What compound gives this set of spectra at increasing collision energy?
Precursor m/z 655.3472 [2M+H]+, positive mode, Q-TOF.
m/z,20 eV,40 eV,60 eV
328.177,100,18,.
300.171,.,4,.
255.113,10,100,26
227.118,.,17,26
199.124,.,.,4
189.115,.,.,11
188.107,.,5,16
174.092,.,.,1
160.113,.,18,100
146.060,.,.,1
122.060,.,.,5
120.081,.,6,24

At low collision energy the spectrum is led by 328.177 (C17H22N5O2+); at high energy, 160.113 (C11H14N+) takes over.
{"fragments": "328.177 C17H22N5O2+, 189.115 C10H13N4+, 188.107 C12H14NO+, 160.113 C11H14N+, 120.081 C8H10N+", "formula": "C17H21N5O2", "smiles": "Cc1ccc(N2CCCC(n3cc(C(=O)N(C)C)nn3)C2=O)cc1"}
